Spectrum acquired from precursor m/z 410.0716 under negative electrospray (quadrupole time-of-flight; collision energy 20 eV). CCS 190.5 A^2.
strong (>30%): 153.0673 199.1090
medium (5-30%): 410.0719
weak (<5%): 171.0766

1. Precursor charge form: [M-H]-
2. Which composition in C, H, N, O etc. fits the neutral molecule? C17H22BrN3O4
3. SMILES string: CCOC(=O)CNC(=O)C1CCCN1C(=O)NCc1cccc(Br)c1
